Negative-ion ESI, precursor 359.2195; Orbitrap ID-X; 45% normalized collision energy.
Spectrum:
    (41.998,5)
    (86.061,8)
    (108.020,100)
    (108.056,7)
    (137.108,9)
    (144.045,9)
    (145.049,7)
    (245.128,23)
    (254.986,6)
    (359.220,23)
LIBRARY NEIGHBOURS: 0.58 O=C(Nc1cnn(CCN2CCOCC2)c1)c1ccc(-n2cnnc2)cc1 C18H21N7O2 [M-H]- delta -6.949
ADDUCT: [M-H]-
NEUTRAL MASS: 360.2274
FORMULA: C18H28N6O2
PRECURSOR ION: C18H27N6O2-
FRAGMENTS: 137.108 C8H13N2-; 108.056 C5H6N3-; 108.020 C4H2N3O-; 86.061 C4H8NO-; 41.998 CNO-
GROUPS: amide; tertiary amine; morpholine; pyrazole
SMILES: Cn1cc(C(=O)Nc2cnn(CCN3CCOCC3)c2)c(C(C)(C)C)n1
NAME: 3-tert-butyl-1-methyl-N-{1-[2-(morpholin-4-yl)ethyl]-1H-pyrazol-4-yl}-1H-pyrazole-4-carboxamide
